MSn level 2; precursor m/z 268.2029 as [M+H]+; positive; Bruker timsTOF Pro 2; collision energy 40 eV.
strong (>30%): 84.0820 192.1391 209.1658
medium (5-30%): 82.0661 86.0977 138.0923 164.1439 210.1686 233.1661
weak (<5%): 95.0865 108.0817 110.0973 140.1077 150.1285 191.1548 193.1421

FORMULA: C14H25N3O2
SMILES: CN1CCCC(N2CCC(CCC(N)=O)CC2)C1=O
